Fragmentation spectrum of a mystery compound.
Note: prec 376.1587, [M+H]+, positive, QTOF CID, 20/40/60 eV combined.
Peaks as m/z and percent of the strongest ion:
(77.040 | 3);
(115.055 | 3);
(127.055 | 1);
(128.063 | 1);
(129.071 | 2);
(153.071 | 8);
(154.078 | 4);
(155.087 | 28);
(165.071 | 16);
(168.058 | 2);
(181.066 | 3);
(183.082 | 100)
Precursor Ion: C20H26NO4S+
Formula: C20H25NO4S
Smiles: CC(C(=O)NC(C)(C)C)S(=O)(=O)Cc1ccccc1Oc1ccccc1
Name: N-tert-butyl-2-[(2-phenoxyphenyl)methanesulfonyl]propanamide
